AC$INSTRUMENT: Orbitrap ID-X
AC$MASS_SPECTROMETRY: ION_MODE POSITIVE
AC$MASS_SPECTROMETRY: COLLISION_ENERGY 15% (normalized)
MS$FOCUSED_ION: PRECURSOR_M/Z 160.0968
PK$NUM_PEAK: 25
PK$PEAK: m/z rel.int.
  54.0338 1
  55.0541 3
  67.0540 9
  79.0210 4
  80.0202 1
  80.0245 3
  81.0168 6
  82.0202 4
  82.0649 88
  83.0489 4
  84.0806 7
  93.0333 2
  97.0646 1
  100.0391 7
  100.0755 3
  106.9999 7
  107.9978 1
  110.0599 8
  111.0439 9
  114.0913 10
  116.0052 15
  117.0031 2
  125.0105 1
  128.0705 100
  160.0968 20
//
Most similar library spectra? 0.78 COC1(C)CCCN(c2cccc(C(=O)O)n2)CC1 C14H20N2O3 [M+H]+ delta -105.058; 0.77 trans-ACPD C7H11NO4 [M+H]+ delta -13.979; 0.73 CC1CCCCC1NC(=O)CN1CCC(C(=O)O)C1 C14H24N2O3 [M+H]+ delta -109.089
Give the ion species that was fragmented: [M+H]+
Anyone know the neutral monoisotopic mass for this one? 159.0895
What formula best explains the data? C7H13NO3
Which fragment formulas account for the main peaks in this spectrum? 128.0705 C6H10NO2+, 114.0913 C6H12NO+, 82.0649 C5H8N+
Structural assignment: COC1(C(N)C(=O)O)CCC1
